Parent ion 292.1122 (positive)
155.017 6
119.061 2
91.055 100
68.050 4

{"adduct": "[M+H]+", "neutral_mass": "291.1041", "formula": "C14H17N3O2S", "smiles": "Cc1ccc(S(=O)(=O)N2CCC(n3cccn3)C2)cc1", "instrument": "Bruker timsTOF Pro 2", "collision_energy": "40 eV", "ccs": "163.8"}
